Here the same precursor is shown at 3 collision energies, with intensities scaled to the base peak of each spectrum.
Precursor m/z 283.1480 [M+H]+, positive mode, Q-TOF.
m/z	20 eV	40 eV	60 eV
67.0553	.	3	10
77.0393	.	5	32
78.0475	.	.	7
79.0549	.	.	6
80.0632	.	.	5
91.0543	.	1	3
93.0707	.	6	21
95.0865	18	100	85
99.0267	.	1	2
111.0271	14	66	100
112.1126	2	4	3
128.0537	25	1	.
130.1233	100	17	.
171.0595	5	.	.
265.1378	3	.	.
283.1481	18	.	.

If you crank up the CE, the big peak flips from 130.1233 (C7H16NO+) to 111.0271 (C6H7S+).
Q: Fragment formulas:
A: 130.1233 C7H16NO+; 128.0537 C6H10NS+; 111.0271 C6H7S+; 95.0865 C7H11+; 93.0707 C7H9+; 77.0393 C6H5+; 67.0553 C5H7+
Q: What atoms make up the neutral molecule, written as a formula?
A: C14H22N2O2S
Q: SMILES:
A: O=C(NCCc1cccs1)NC1CCCCC1CO
